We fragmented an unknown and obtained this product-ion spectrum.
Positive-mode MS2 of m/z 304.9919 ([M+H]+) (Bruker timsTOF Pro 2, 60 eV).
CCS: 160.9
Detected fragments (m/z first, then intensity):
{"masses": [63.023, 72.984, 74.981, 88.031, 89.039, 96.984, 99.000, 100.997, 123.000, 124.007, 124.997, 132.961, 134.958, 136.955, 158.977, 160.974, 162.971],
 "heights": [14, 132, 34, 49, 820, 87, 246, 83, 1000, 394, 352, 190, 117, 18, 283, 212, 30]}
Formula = C11H10Cl2N2O2S
Groups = benzene ring, pyrazole, aryl chloride
Smiles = Cc1ccn(S(=O)(=O)c2cc(Cl)c(Cl)cc2C)n1
Name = 1-(4,5-dichloro-2-methylbenzenesulfonyl)-3-methyl-1H-pyrazole
